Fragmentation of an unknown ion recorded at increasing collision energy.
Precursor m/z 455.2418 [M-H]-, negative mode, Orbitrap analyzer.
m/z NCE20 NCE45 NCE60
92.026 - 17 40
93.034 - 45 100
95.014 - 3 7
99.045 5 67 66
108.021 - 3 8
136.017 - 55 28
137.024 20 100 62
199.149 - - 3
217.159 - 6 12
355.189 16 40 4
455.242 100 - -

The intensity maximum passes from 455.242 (C27H35O6-) at low energy to 93.034 (C6H5O-) at high energy.
- For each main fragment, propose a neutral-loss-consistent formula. 217.159 C15H21O-; 137.024 C7H5O3-; 136.017 C7H4O3-; 99.045 C5H7O2-; 93.034 C6H5O-; 92.026 C6H4O-
- Determine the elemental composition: C27H36O6
- Structure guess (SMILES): CC=C(C)C(=O)OC1C=C(C)CC(OC(=O)c2ccc(O)cc2)C2C1(C)CCC2(O)C(C)C
- Family-level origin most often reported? Apiaceae
